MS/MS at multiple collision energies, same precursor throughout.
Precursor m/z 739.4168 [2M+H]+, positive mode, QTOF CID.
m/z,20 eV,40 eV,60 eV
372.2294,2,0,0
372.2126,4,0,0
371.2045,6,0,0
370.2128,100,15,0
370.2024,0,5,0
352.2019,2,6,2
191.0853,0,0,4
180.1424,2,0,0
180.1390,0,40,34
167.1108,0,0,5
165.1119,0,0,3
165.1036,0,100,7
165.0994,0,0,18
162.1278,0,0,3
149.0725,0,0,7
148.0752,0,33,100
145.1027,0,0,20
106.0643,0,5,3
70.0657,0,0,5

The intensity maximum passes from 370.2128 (C21H28N3O3+) at low energy to 148.0752 (C9H10NO+) at high energy.
Question: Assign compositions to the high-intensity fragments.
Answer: 370.2128 C21H28N3O3+; 180.1390 C11H18NO+; 165.1036 C9H13N2O+; 148.0752 C9H10NO+; 145.1027 C11H13+
Question: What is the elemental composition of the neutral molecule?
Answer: C21H27N3O3
Question: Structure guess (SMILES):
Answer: N(CC(CO)Cc1ccc(C)cc1)C(=O)NCc1cccc(NC(C)=O)c1
